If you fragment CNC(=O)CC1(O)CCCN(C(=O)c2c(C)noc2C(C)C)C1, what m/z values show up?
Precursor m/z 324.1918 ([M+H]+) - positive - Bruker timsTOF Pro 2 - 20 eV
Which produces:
mass intensity Annotation
96.082 4 C6H10N+
114.053 4
126.092 4 C7H12NO+
152.071 100 C8H10NO2+
155.119 45 C8H15N2O+
181.096 9 C9H13N2O2+
181.100 6
275.141 9 C15H19N2O3+
306.179 77
307.190 6 C16H25N3O3+
324.192 45 C16H26N3O4+
